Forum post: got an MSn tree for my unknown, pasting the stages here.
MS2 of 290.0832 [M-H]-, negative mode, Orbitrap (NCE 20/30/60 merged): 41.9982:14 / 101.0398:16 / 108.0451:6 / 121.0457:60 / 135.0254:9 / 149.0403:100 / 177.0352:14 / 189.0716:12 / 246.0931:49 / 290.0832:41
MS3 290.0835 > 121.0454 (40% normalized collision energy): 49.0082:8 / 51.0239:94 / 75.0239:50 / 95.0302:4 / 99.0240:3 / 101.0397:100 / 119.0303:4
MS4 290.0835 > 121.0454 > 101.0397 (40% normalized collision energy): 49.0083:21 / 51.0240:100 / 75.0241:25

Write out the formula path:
C15H13FNO4- -(C7H7NO4)-> C8H6F- -(FH)-> C8H5-
Question: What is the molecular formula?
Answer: C15H14FNO4
Question: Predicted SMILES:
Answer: C1(C(=O)O)CCCN1C(=O)c1oc2c(F)cccc2c1C
